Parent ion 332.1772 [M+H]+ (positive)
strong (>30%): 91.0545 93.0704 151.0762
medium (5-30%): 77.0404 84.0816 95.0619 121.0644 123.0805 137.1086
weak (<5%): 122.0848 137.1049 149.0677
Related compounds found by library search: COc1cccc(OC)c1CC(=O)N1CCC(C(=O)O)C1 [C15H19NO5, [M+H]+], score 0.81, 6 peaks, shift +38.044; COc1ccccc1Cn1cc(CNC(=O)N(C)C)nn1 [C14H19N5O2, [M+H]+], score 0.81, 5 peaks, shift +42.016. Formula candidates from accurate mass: C18H22FN3O2 (+1.0 ppm), C12H28Cl2FN5 (-2.0 ppm), C21H21N3O (+4.4 ppm), C8H26ClN9OS (+9.0 ppm), C14H18FN9 (+9.1 ppm); 35 CHNOPSFCl formulas within 10 ppm. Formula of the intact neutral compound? C18H22FN3O2. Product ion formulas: 121.0644 C8H9O+, 91.0545 C7H7+. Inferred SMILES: COc1cccc(OC)c1CNC1CCN(c2ncccc2F)C1. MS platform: Bruker timsTOF Pro 2. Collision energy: 40 eV. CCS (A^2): 173.3.
